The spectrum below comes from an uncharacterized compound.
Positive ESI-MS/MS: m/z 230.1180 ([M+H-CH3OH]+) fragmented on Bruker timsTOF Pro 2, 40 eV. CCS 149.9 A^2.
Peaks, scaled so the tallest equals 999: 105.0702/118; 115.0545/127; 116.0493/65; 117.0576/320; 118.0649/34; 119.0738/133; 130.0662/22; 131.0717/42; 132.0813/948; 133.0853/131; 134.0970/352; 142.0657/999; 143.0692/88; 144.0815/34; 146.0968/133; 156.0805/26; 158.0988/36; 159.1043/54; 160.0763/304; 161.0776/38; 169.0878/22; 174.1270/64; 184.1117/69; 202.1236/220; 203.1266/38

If [M+H-CH3OH]+ is correct, the neutral compound is 230.1180 + 31.0189 = 261.1369 Da.
10 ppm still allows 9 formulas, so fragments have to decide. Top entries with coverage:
C15H19NO3 +1.7 ppm, 92%
C12H20FNO4 -2.7 ppm, 28%
C10H20ClN5O +5.0 ppm, 21%
C9H20N5O2P +5.7 ppm, 88%
C8H16FN7O2 +7.6 ppm, 91%
Fragment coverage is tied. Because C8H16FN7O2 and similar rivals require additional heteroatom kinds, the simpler C15H19NO3 is chosen (+1.7 ppm; RDBE 7).
Fragment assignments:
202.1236 C13H16NO+, loss of carbon monoxide (CO)
160.0763 C10H10NO+, loss of C4H6O
142.0657 C10H8N+, loss of C4H8O2
134.0970 C9H12N+, loss of C5H4O2
132.0813 C9H10N+, loss of C5H6O2
119.0738 C8H9N+, loss of C6H7O2
117.0576 C8H7N+, loss of C6H9O2
Final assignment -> methyl 5-(5-methyl-2,3-dihydro-1H-indol-1-yl)-5-oxopentanoate, C15H19NO3, COC(=O)CCCC(=O)N1CCc2cc(C)ccc21
